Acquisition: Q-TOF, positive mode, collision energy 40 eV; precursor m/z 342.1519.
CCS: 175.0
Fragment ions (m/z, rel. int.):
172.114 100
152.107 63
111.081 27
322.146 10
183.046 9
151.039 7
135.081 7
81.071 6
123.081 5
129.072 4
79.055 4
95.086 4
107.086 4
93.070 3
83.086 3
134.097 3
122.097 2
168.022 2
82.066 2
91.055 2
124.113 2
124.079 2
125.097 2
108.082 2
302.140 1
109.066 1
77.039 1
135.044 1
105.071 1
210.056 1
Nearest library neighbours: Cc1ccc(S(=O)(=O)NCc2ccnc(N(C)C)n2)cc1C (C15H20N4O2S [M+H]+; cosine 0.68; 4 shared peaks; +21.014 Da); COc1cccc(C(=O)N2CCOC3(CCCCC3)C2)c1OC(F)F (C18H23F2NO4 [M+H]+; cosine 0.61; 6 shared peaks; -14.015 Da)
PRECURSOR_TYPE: [M+H]+
Exact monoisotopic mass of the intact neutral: 341.1439
Formulas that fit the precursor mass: C17H21F2NO4 (+2.2 ppm), C11H23N3O9 (+3.5 ppm), C7H20ClF4N9 (-5.9 ppm), C10H24FN7OS2 (-6.3 ppm), C14H25F2NO4S (-7.7 ppm); 49 CHNOPSFCl formulas within 10 ppm
What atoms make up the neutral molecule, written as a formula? C17H21F2NO4
Interpreted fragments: 322.146 C17H21FNO4+, 183.046 C9H8FO3+, 152.107 C9H14NO+, 151.039 C8H7O3+, 111.081 C7H11O+
Structural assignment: COc1cccc(C(=O)N2CCC3(CCCOC3)C2)c1OC(F)F
